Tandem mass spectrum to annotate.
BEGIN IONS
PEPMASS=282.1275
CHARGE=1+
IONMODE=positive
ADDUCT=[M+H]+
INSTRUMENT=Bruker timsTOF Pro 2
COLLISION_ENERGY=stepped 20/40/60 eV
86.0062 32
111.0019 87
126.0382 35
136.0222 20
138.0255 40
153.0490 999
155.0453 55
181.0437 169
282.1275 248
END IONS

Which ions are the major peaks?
181.0437 C8H9N2OS+, 153.0490 C7H9N2S+, 138.0255 C6H6N2S+, 126.0382 C6H8NS+, 111.0019 C4H3N2S+
Composition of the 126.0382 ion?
C6H8NS+
Precursor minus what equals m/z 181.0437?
C5H11NO
So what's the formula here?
C13H19N3O2S
DBE:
6
Groups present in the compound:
amide, aniline nitrogen, pyrrolidine, thiazole
Predicted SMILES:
c1(N2CCCC2C(=O)NC2CCOCC2)nccs1
